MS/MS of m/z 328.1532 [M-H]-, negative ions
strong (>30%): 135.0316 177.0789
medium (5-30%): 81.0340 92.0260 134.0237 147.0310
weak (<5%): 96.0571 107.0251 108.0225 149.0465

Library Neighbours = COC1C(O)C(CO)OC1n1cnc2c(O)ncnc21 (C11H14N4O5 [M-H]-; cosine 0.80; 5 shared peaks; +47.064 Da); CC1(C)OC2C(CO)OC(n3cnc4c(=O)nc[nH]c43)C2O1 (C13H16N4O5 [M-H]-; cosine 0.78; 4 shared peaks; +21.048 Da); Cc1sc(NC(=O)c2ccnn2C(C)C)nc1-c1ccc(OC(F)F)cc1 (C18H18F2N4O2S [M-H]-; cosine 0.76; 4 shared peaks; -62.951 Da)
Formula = C15H19N7O2
Fragments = 177.0789 C8H9N4O-, 149.0465 C6H5N4O-, 147.0310 C6H3N4O-, 135.0316 C5H3N4O-, 92.0260 C4H2N3-
Smiles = Cc1cc(NC(=O)Cn2cnc3c(cnn3C(C)C)c2=O)n(C)n1
Instrument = Bruker timsTOF Pro 2
Collision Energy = 60 eV
Ccs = 186.0
